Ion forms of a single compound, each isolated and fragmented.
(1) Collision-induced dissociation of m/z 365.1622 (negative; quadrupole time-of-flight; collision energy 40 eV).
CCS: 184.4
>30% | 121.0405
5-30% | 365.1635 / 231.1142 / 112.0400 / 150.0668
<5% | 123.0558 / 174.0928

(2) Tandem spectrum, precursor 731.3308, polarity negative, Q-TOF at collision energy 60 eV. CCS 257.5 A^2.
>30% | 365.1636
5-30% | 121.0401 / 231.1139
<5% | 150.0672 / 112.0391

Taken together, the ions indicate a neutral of 366.1695 from 365.1622 as [M-H]-; 366.1690 from 731.3308 as [2M-H]-.
Formula: C20H22N4O3
Fragments: from the [M-H]- precursor, 231.1142 C13H15N2O2-; 150.0668 C7H8N3O-; 121.0405 C6H5N2O-; 112.0400 C5H6NO2-
Name: 1-methyl-5-{4-oxo-3H,4H,5H,6H,7H,8H-pyrido[4,3-d]pyrimidine-6-carbonyl}-6-phenylpiperidin-2-one
Smiles: CN1C(=O)CCC(C(=O)N2CCc3nc[nH]c(=O)c3C2)C1c1ccccc1
